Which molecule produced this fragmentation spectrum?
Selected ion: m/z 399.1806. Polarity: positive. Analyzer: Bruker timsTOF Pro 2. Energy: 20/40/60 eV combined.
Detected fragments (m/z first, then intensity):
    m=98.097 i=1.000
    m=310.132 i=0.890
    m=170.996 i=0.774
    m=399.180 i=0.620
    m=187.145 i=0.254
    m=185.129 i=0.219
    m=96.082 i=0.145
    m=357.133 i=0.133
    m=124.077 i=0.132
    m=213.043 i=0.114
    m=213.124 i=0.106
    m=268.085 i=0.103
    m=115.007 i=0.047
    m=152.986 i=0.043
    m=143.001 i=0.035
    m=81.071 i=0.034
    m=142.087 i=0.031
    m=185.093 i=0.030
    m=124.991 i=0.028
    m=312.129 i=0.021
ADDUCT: [M+H]+
NEUTRAL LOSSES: C3H6 (propene) to 357.133
FORMULA: C18H27ClN4O4
NAME: 2-[(1-{[5-chloro-2-(propan-2-yloxy)pyridin-3-yl]carbamoyl}azepan-4-yl)(methyl)amino]acetic acid
SMILES: CC(C)Oc1ncc(Cl)cc1NC(=O)N1CCCC(N(C)CC(=O)O)CC1
